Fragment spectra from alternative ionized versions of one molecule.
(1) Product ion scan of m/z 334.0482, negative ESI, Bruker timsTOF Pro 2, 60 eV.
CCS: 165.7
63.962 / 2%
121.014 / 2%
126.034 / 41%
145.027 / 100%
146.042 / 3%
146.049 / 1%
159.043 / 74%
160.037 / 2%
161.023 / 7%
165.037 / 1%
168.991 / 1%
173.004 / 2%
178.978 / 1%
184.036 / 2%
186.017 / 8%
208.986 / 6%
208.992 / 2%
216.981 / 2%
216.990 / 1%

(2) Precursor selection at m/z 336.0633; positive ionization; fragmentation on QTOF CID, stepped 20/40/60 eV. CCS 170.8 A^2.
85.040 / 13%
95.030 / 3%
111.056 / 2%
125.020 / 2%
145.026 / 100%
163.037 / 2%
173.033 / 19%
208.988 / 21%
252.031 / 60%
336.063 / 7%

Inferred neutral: 335.0555 from 334.0482 as [M-H]-, 335.0560 from 336.0633 as [M+H]+
Q: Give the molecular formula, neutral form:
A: C12H12F3N3O3S
Q: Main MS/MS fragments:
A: from the [M-H]- precursor, 145.027 C7H4F3-
Q: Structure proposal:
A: Cc1noc(C(C)NS(=O)(=O)c2cccc(C(F)(F)F)c2)n1
Q: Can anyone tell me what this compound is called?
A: N-[1-(3-methyl-1,2,4-oxadiazol-5-yl)ethyl]-3-(trifluoromethyl)benzene-1-sulfonamide
